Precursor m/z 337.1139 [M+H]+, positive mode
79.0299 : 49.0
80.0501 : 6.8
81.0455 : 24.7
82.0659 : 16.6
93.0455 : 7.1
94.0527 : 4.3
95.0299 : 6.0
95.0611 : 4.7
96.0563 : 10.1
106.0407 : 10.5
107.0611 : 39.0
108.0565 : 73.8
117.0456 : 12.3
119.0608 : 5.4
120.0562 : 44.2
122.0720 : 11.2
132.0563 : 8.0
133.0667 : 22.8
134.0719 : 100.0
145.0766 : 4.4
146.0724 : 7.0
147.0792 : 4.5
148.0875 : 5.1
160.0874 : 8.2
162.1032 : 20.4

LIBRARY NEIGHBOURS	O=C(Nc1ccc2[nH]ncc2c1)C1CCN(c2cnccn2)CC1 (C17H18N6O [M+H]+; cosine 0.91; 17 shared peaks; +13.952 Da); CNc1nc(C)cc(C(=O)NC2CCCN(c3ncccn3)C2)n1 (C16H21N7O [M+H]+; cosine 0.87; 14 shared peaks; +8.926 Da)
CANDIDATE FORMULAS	C15H17FN4O2S (+3.0 ppm), C7H22ClFN8S2 (-4.5 ppm), C12H21N2O7P (-6.0 ppm); 82 CHNOPSFCl formulas within 10 ppm
FORMULA	C15H17FN4O2S
FRAGMENTS	160.0874 C9H10N3+; 119.0608 C7H7N2+; 95.0299 C6H4F+; 82.0659 C5H8N+
SMILES	O=S(=O)(NC1CCCN(c2cnccn2)C1)c1cccc(F)c1
INSTRUMENT	Bruker timsTOF Pro 2
COLLISION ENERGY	60 eV
CCS	175.5
